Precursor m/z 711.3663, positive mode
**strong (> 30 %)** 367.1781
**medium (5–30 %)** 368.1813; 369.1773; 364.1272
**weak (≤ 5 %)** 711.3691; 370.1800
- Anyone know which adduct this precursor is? [2M+Na]+
- Neutral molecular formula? C15H28N4O3S
- State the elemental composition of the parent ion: C30H56N8NaO6S2+
- Instrument: Bruker timsTOF Pro 2
- Collision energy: 20 eV
- CCS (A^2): 259.3
